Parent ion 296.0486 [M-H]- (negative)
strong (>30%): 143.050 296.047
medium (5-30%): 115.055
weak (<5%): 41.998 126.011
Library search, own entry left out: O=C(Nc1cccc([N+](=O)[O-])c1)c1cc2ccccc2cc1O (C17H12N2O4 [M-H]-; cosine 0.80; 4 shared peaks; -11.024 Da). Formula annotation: C17H12ClNO2. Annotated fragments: 143.050 C10H7O-; 115.055 C9H7-. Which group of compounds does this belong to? Naphthalenecarboxylic acids and derivatives. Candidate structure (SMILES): O=C(Nc1ccc(Cl)cc1)c1cc2ccccc2cc1O. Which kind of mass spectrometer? Orbitrap ID-X. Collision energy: merged NCE 20/45/60.
